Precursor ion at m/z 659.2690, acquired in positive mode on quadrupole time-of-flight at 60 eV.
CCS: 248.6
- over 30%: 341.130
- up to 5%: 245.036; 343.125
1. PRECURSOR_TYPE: [2M+Na]+
2. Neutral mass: 318.1402
3. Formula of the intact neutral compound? C17H22N2O2S
